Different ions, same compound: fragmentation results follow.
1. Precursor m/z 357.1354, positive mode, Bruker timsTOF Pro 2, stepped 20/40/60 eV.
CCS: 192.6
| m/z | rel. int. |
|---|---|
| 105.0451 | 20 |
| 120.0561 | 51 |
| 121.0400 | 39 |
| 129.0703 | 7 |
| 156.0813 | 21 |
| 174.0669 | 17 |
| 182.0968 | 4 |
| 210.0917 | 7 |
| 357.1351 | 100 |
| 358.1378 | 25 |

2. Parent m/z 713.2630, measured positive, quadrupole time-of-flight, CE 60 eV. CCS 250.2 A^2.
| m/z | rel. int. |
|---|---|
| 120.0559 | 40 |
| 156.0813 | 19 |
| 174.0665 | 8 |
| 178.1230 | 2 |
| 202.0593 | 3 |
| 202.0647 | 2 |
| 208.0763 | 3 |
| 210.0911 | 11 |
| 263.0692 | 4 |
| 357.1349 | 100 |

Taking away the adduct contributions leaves 356.1281 from 357.1354 as [M+H]+; 356.1279 from 713.2630 as [2M+H]+.
{"formula": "C21H16N4O2", "fragments": "from the [M+H]+ precursor, 210.0917 C14H12NO+, 174.0669 C9H8N3O+, 156.0813 C11H10N+, 121.0400 C6H5N2O+, 120.0561 C6H6N3+", "smiles": "O=C1CC(c2nc(-c3cccnc3)no2)CN1c1cccc2ccccc12"}
